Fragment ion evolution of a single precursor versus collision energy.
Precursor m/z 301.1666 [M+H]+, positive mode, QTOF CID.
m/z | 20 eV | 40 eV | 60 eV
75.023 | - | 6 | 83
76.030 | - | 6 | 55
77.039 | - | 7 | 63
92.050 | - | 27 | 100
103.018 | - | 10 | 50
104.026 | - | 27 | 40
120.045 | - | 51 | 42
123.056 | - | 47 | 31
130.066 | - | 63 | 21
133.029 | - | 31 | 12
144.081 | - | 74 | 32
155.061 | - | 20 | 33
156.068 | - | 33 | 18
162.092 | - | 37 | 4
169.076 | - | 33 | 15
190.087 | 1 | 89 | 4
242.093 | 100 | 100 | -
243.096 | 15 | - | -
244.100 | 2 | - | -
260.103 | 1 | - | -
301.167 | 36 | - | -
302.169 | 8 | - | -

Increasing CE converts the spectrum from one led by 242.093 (C13H12N3O2+) to one led by 92.050 (C6H6N+).
Question: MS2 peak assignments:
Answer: 242.093 C13H12N3O2+; 190.087 C11H12NO2+; 162.092 C10H12NO+; 144.081 C10H10N+; 133.029 C8H5O2+; 130.066 C9H8N+; 123.056 C6H7N2O+; 120.045 C7H6NO+
Question: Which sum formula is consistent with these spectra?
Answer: C16H20N4O2
Question: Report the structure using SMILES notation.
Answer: CCCNC(=O)c1cccc(C(=O)Nc2c(C)n[nH]c2C)c1
